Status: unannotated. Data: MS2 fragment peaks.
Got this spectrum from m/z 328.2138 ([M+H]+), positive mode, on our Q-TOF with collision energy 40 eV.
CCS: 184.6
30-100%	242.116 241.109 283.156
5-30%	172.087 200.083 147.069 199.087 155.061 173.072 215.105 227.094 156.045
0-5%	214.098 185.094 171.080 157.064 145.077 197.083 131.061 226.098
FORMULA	C18H25N5O
GROUPS	amide; tertiary amine; aniline nitrogen; benzene ring; pyrazole
SMILES	CN(C)CCN(C(=O)c1cccc(Nc2cnn(C)c2)c1)C1CC1
